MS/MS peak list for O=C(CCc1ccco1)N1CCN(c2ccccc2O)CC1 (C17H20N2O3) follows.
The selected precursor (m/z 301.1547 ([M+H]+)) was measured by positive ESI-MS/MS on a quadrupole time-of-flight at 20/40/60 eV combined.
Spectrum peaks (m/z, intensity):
Product m/z,Relative intensity,label
80.050,0.03,C5H6N+
81.034,0.50,C5H5O+
91.055,0.06,
92.050,0.05,C6H6N+
93.034,0.02,C6H5O+
95.049,0.03,C6H7O+
106.065,0.03,C7H8N+
108.045,0.02,C6H6NO+
118.066,0.06,C8H8N+
120.045,0.02,C7H6NO+
122.061,0.03,C7H8NO+
134.060,0.02,C8H8NO+
136.076,0.49,C8H10NO+
177.102,0.05,C10H13N2O+
179.118,1.00,C10H15N2O+
192.102,0.12,C11H14NO2+
258.113,0.13,C15H16NO3+
301.155,0.62,C17H21N2O3+
CCS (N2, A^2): 167.3
